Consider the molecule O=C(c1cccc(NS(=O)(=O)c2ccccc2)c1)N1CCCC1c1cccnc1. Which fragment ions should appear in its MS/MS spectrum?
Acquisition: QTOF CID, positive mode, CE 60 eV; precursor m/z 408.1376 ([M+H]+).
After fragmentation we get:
Large: 92.0495 [C6H6N+],93.0576 [C6H7N+],120.0445 [C7H6NO+],147.0921 [C9H11N2+] | Medium: 77.0383 [C6H5+],91.0418 [C6H5N+],105.0450 [C6H5N2+],106.0654 [C7H8N+],118.0652 [C8H8N+],119.0368 [C7H5NO+],119.0640,125.0061 [C6H5OS+],130.0653 [C9H8N+],132.0765,141.0011 [C6H5O2S+],238.0964 [C14H12N3O+],260.0378 [C13H10NO3S+] | Small: 117.0576 [C8H7N+],145.0763 [C9H9N2+],250.1323 [C16H16N3+]
CCS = 191.0
